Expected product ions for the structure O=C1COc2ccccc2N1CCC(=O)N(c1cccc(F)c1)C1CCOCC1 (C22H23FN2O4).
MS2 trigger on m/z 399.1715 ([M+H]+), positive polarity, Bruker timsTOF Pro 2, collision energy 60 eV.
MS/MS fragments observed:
(77.039,6)
(79.054,3)
(106.066,6)
(107.050,16)
(134.060,100)
(150.056,5)
(162.056,11)
Collision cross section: 196.5
